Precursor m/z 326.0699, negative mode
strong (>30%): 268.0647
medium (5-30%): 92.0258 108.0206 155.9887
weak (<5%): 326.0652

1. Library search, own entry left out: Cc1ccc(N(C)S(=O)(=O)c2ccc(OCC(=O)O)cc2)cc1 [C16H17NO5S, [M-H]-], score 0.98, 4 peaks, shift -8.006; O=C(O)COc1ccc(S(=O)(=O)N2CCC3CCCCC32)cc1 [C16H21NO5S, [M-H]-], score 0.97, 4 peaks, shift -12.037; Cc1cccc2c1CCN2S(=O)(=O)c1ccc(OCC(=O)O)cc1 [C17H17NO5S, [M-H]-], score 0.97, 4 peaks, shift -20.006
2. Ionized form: [M-H]-
3. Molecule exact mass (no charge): 327.0777
4. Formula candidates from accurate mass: C8H16ClFN7O2P (-1.2 ppm), C14H17NO6S (-1.5 ppm), C8H16F3NO9 (-1.6 ppm), C10H16F2N3O5P (-7.3 ppm), C10H17NO11 (-9.1 ppm); 69 CHNOPSFCl formulas within 10 ppm
5. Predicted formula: C14H17NO6S
6. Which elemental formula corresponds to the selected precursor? C14H16NO6S-
7. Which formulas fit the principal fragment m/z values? 268.0647 C12H14NO4S-; 155.9887 C6H4O3S-; 92.0258 C6H4O-
8. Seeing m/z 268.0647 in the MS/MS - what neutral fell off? C2H2O2
9. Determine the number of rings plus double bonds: 7
10. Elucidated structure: O=C(O)COc1ccc(S(=O)(=O)N2CCC23CCOC3)cc1
11. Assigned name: 2-(4-{6-oxa-1-azaspiro[3.4]octane-1-sulfonyl}phenoxy)acetic acid
12. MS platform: Bruker timsTOF Pro 2
13. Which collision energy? stepped 20/40/60 eV
14. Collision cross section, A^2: 187.7
